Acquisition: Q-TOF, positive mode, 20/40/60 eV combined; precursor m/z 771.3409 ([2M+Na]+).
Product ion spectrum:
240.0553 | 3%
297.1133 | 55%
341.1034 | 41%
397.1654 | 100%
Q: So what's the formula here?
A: C19H23FN4O3
